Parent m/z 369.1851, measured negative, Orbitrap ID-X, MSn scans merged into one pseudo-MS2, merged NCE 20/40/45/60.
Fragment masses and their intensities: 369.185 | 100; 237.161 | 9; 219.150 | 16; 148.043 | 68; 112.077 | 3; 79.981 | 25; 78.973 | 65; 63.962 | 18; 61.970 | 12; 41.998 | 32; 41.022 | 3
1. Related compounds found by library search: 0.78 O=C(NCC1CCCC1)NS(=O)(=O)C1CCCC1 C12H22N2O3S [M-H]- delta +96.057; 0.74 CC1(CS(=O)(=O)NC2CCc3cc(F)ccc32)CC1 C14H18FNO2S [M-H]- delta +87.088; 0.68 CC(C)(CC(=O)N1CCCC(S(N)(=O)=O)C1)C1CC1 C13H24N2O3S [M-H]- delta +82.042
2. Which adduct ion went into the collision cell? [M-H]-
3. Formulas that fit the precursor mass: C18H30N2O4S (-0.7 ppm), C11H25ClF2N10 (+0.9 ppm), C17H33F2O2PS (+4.5 ppm); 31 CHNOPSFCl formulas within 5 ppm
4. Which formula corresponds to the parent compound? C18H30N2O4S
5. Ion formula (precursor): C18H29N2O4S-
6. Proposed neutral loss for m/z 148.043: C13H19NO2
7. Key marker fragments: 41.998 = cyanate
8. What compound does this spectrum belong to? N-cyclobutylmethanesulfonyl-4-cyclopentaneamidocyclohexane-1-carboxamide
9. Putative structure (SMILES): O=C(NC1CCC(C(=O)NS(=O)(=O)CC2CCC2)CC1)C1CCCC1
